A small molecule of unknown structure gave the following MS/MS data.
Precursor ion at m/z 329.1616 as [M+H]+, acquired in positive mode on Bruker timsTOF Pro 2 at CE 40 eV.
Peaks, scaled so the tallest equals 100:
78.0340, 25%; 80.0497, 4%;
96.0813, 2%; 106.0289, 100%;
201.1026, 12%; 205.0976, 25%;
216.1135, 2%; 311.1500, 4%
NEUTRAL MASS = 328.1535
PRECURSOR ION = C17H21N4O3+
FRAGMENTS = 205.0976 C11H13N2O2+; 201.1026 C12H13N2O+; 106.0289 C6H4NO+; 80.0497 C5H6N+; 78.0340 C5H4N+
FORMULA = C17H20N4O3
RDBE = 10
GROUPS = amide, alcohol, pyridine, piperidine
SMILES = O=C(c1ccncc1)N1CCCC(O)(Cc2nc(C3CC3)no2)C1
NAME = 3-[(3-cyclopropyl-1,2,4-oxadiazol-5-yl)methyl]-1-(pyridine-4-carbonyl)piperidin-3-ol
